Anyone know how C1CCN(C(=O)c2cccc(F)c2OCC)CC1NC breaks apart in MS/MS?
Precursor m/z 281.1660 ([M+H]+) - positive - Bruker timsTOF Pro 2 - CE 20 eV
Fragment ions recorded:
pic 139.020 intensité 64
pic 139.056 intensité 128
pic 167.051 intensité 999
pic 250.124 intensité 494
pic 281.167 intensité 490
CCS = 160.6
